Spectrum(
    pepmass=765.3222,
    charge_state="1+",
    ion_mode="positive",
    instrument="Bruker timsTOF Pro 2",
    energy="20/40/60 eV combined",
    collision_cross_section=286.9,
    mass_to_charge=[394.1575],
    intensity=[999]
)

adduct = [2M+Na]+
formula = C20H25N3O2S
rdbe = 10
